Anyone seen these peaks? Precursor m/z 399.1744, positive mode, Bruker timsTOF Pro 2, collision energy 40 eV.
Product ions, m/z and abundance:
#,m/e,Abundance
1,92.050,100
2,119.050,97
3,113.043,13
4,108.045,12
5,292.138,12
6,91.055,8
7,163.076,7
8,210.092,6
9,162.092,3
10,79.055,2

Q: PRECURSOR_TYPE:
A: [M+H]+
Q: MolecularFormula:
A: C22H26N2O3S
Q: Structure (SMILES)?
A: Cc1ccc(C(=O)N2CCOC3(CCS(=O)(=Nc4ccccc4)CC3)C2)cc1
